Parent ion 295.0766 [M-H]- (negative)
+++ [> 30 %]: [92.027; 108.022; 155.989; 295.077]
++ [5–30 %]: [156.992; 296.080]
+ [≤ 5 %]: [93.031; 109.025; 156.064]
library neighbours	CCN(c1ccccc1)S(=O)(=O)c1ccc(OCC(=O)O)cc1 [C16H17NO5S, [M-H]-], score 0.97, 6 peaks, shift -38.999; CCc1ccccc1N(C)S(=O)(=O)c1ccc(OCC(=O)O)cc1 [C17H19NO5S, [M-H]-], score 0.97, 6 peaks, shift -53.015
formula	C13H16N2O4S
rdbe	7
smiles	CC(C)c1noc(C(C)S(=O)(=O)c2ccc(O)cc2)n1
instrument	Bruker timsTOF Pro 2
collision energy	stepped 20/40/60 eV
ccs	165.7
